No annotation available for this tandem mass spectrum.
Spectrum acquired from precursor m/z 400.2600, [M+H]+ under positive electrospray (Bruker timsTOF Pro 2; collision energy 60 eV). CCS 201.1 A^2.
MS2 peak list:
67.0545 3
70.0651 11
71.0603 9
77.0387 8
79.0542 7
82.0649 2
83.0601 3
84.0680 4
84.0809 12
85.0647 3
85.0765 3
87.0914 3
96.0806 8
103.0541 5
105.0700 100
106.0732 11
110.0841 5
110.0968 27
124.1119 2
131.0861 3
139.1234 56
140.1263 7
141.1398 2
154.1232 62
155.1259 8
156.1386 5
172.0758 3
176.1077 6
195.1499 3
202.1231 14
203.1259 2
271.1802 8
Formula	C23H33N3O3
Smiles	Cc1cccc(CC(=O)N2CCN(C3CCCN(C4CCOCC4)C3=O)CC2)c1
